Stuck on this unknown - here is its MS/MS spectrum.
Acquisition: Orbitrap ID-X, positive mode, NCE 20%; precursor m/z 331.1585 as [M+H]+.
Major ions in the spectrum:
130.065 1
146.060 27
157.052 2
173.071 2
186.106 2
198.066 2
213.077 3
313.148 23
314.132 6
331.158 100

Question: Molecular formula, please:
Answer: C17H22N4OS
Question: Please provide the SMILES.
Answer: CCCCCCSc1nnc2c(n1)OC(C)Nc1ccccc1-2
